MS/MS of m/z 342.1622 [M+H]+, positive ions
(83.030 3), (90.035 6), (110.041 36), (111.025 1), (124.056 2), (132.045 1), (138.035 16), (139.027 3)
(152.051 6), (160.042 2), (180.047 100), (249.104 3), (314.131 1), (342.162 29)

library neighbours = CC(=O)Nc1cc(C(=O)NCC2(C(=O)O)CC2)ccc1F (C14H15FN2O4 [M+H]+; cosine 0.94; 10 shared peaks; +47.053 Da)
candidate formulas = C21H24ClNO (+0.8 ppm), C17H25FNO3P (-2.0 ppm), C13H28ClN3O3S (+2.7 ppm), C19H20FN3O2 (+2.8 ppm), C13H25ClFN3O4 (+9.3 ppm); 44 CHNOPSFCl formulas within 10 ppm
formula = C19H20FN3O2
smiles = CC(=O)Nc1cc(C(=O)N2CCC(Nc3ccccc3)C2)ccc1F
instrument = Bruker timsTOF Pro 2
collision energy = 20/40/60 eV combined
ccs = 180.2
